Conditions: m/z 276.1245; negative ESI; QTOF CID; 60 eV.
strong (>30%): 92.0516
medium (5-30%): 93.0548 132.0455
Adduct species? [M-H]-. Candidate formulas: C15H19NO4 (+1.3 ppm), C10H20ClN5O2 (+4.4 ppm), C10H19F4NO3 (+6.0 ppm), C13H16FN5O (-7.6 ppm), C6H18F3N7S (+7.7 ppm); 14 CHNOPSFCl formulas within 10 ppm. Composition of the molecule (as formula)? C15H19NO4. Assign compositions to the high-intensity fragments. 132.0455 C8H6NO-; 92.0516 C6H6N-. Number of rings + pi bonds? 7. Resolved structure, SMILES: O=C(CCC1CCOCC1)Nc1ccc(C(=O)O)cc1.
